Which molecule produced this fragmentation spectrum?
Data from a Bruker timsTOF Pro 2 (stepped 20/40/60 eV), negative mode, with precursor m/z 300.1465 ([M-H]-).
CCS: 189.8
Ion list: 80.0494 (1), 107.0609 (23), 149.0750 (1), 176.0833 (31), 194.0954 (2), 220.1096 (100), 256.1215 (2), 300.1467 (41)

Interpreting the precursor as [M-H]- gives M = 300.1465 + 1.0073, i.e. 301.1538 Da.
Elemental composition C15H19N5O2 (-0.3 ppm, RDBE 9), picked from 22 formulas within 10 ppm.
Main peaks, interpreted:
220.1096 C11H14N3O2-, loss of C4H4N2
176.0833 C9H10N3O-, loss of C6H8N2O
107.0609 C6H7N2-, loss of C9H11N3O2
For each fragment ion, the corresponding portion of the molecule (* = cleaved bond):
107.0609 *CCn1cncc1C*
The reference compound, CC1Cc2c(C(=O)N3CCn4cncc4C3)n[nH]c2C(C)O1, has the formula C15H19N5O2.
